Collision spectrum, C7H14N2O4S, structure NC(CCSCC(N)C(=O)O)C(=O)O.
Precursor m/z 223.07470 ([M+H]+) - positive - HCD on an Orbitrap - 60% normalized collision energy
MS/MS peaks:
SMALL PEAKS (≤ 5 %):
61.01046 [C2H5S+] 134.02687 [C4H8NO2S+]
MID-SIZE PEAKS (5–30 %):
56.04932 [C3H6N+]
BIG PEAKS (> 30 %):
88.02128 [C3H6NS+]
